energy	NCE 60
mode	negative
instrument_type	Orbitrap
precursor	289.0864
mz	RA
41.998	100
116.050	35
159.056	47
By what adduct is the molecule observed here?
[M+Cl]-
Suggest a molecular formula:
C14H14N4O
Precursor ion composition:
C14H14ClN4O-
Which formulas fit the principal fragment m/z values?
159.056 C9H7N2O-, 116.050 C8H6N-, 41.998 CNO-
What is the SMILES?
c1(CNC(=O)c2cc3ccccc3[nH]2)cc(C)[nH]n1
